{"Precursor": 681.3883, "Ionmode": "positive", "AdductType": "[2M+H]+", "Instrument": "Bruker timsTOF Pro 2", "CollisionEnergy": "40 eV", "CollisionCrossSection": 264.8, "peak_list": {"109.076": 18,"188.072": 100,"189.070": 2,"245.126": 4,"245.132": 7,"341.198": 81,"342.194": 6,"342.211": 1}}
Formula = C19H24N4O2
Fragments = 341.198 C19H25N4O2+; 188.072 C11H10NO2+; 109.076 C6H9N2+
Name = N-ethyl-N-[(1-ethyl-1H-pyrazol-4-yl)methyl]-3,3-dimethyl-2-oxo-2,3-dihydro-1H-indole-5-carboxamide
Smiles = CCN(Cc1cnn(CC)c1)C(=O)c1ccc2c(c1)C(C)(C)C(=O)N2
